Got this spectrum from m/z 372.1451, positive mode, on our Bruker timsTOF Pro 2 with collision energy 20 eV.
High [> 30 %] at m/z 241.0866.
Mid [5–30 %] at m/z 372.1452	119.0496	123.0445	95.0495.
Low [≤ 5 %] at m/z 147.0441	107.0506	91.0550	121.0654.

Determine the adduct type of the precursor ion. [M+H]+. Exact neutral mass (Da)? 371.1369. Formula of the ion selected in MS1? C20H22NO6+. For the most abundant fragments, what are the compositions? 241.0866 C15H13O3+; 123.0445 C7H7O2+; 119.0496 C8H7O+. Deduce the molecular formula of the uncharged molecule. C20H21NO6. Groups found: carboxylic acid; amide; benzene ring; morpholine. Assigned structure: C1(C(=O)O)CN(C(=O)c2ccccc2OCCOc2ccccc2)CCO1. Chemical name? 4-[2-(2-phenoxyethoxy)benzoyl]morpholine-2-carboxylic acid.
